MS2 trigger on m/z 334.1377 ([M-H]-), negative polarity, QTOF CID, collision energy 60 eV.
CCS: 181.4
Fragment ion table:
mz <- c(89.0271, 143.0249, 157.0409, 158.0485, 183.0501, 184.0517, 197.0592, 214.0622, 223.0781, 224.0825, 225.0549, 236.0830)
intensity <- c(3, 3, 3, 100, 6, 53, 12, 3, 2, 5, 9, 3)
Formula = C17H19F2N3O2
Smiles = Cc1nc2cc(C(=O)N(CC(F)F)CC3CCC3)ccc2c(=O)[nH]1
